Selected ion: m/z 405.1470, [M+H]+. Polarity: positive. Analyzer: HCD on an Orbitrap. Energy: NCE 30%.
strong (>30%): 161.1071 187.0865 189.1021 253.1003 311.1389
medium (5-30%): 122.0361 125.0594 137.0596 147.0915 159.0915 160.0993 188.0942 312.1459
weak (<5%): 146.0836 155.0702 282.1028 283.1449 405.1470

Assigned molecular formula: C20H24N2O5S
Inferred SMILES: CCS(=O)(=O)N1CCCc2cc(NC(=O)COc3ccccc3OC)ccc21
